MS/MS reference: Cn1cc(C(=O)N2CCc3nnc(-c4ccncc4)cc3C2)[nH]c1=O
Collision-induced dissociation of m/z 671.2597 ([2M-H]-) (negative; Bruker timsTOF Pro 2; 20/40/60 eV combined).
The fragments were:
<mz_array>97.0527 156.0802 194.0730 317.1146 335.1271</mz_array>
<intensity_array>4 5 2 9 100</intensity_array>
<annotation>"" "" "C12H8N3-" "C17H13N6O-" "C17H15N6O2-"</annotation>
Collision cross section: 257.3
